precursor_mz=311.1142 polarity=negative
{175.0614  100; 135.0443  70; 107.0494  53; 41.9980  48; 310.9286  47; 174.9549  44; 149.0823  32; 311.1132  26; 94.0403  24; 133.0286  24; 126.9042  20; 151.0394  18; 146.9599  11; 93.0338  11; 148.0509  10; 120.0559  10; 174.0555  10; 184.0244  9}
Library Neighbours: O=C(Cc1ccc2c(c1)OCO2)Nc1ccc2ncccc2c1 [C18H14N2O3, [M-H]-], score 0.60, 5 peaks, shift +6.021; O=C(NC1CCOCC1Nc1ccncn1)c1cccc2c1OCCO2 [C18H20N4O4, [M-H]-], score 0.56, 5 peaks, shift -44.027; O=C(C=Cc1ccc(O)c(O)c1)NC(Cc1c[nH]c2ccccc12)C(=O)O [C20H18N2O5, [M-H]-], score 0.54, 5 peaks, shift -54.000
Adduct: [M-H]-
Neutral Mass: 312.1222
Formula: C16H16N4O3
Smiles: C(=O)(Cc1ccc2c(c1)OCO2)N1CC(Nc2ccncn2)C1
Instrument: Orbitrap ID-X
Collision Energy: NCE 30%
